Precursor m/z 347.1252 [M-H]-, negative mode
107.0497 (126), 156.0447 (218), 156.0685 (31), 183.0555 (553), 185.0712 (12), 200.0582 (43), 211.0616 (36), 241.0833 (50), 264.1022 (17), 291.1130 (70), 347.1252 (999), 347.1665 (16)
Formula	C18H16N6O2
Smiles	CC1=C(C(=O)OCc2ccccc2)C(c2ccccn2)n2nnnc2N1
Instrument	Orbitrap ID-X
Collision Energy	20% (normalized)
